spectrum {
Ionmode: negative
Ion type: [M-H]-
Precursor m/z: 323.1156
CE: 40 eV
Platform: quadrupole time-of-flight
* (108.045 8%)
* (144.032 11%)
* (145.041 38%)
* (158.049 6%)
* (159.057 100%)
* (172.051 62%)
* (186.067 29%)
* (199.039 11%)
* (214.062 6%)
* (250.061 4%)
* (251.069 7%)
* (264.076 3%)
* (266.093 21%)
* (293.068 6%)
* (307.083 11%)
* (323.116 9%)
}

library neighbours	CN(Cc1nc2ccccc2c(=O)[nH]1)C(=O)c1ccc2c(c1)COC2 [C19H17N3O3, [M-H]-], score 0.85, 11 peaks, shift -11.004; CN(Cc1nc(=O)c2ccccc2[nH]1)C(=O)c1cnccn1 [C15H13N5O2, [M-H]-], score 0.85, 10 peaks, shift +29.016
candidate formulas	C17H16N4O3 (+2.0 ppm), C15H21N2O4P (-3.1 ppm), C14H17F5N2O (-10.0 ppm); 49 CHNOPSFCl formulas within 10 ppm
formula	C17H16N4O3
smiles	CN(Cc1nc2ccccc2c(=O)[nH]1)C(=O)c1ccn(C)c(=O)c1
